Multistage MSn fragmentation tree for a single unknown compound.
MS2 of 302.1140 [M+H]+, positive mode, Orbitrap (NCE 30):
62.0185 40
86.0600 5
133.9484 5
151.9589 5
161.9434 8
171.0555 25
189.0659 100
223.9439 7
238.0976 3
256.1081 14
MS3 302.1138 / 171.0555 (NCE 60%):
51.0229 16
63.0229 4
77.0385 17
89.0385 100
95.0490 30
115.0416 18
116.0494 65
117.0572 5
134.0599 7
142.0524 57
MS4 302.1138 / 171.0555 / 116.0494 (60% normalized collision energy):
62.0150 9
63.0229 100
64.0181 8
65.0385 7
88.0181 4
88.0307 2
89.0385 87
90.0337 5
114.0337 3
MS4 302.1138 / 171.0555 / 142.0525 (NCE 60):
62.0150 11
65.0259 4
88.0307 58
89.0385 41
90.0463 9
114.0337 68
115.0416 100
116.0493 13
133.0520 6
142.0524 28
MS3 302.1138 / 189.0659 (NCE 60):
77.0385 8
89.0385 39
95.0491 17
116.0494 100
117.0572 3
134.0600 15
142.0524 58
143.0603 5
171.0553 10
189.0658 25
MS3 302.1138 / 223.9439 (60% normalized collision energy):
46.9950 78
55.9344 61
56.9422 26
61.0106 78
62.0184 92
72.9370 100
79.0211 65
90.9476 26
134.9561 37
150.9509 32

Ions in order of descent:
C15H16N3O4+, minus C5H9NO3 gives C10H7N2O+, minus C2HNO gives C8H6N+
C15H16N3O4+, minus C5H9NO3 gives C10H7N2O+, minus CHO gives C9H6N2+
- MolecularFormula: C15H15N3O4
- Output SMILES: O=C(NC1(C(=O)O)CCOC1)c1ccn(-c2ccccc2)n1
